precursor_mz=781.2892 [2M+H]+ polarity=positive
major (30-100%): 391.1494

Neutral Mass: 390.1416
Formula: C18H17F3N6O
Instrument: Bruker timsTOF Pro 2
Collision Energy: 40 eV
Ccs: 288.7
